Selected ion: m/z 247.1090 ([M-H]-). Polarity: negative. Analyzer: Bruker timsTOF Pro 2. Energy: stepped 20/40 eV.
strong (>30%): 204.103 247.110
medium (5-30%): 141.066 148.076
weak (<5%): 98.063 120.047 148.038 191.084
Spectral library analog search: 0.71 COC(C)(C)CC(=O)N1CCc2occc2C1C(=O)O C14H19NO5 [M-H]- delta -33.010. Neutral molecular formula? C13H16N2O3. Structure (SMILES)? CC1NC(=O)N(Cc2cccc(O)c2)C(=O)C1C.
